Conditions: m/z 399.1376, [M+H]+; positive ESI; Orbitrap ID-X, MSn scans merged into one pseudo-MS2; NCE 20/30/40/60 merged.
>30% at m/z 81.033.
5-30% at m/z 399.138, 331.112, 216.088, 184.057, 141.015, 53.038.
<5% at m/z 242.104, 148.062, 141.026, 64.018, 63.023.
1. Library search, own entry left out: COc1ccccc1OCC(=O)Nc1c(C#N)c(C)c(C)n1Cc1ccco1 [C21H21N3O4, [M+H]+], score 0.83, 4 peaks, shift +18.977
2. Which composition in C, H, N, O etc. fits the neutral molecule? C19H16F2N6O2
3. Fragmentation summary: 216.088 C10H10N5O+; 81.033 C5H5O+; 53.038 C4H5+
4. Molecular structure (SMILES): C(=O)(NCCn1ncc2c(NCc3ccco3)ncnc21)c1ccc(F)cc1F
